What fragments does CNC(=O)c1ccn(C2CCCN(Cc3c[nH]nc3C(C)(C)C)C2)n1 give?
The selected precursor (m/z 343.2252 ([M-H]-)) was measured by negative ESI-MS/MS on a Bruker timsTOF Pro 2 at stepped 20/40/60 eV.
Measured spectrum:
- over 30%: 207.125 [C10H15N4O-]; 343.226 [C18H27N6O-]
- 5 to 30%: 67.031 [C3H3N2-]; 135.092 [C8H11N2-]; 150.103 [C8H12N3-]; 286.205 [C16H24N5-]
- up to 5%: 121.076 [C7H9N2-]; 123.091 [C7H11N2-]; 124.052 [C5H6N3O-]
Ion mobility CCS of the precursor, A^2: 178.1
